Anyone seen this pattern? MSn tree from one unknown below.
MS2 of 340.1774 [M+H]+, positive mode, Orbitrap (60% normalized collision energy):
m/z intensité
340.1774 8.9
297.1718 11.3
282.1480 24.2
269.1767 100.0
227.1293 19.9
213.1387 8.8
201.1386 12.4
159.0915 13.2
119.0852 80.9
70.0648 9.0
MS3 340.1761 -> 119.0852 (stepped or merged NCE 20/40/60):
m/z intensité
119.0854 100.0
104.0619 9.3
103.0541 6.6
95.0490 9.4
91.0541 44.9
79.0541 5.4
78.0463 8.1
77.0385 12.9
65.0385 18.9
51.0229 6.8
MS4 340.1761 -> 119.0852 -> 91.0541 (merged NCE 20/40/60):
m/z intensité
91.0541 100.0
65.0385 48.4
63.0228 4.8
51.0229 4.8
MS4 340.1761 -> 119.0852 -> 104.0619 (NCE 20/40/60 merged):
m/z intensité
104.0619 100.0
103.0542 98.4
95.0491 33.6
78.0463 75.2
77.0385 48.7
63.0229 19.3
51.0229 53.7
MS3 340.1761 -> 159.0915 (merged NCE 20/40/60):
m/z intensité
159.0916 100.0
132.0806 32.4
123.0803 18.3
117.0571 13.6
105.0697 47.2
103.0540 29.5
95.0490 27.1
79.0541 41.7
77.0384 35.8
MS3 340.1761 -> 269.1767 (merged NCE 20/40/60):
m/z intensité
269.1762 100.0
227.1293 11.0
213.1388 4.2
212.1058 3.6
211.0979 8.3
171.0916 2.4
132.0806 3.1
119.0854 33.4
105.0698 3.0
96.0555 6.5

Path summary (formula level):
C18H22N5O2+ -(C9H11N5O2)-> C9H11+ -(C2H4)-> C7H7+
C18H22N5O2+ -(C9H11N5O2)-> C9H11+ -(CH3)-> C8H8+
formula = C18H21N5O2
smiles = C1C(C)Cn2c(nc3c2c(=O)[nH]c(=O)n3C)N1c1cc(C)cc(C)c1
